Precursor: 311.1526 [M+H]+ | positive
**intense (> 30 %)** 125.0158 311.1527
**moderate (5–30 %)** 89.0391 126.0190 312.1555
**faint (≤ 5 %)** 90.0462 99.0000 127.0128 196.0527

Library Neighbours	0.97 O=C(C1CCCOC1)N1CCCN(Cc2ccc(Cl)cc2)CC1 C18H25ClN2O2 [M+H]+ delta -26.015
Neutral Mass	310.1448
Candidate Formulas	C16H23ClN2O2 (+1.7 ppm), C14H22N4O2S (-3.3 ppm), C12H21F3N4S (+4.6 ppm), C11H20F6N2O (-8.6 ppm); 32 CHNOPSFCl formulas within 10 ppm
Formula	C16H23ClN2O2
Fragments	196.0527 C10H11ClNO+; 125.0158 C7H6Cl+; 89.0391 C7H5+
Smiles	CCN(Cc1cccc(Cl)c1)C(=O)NCC1(CC)COC1
Instrument	Bruker timsTOF Pro 2
Collision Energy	20/40/60 eV combined
Ccs	171.4
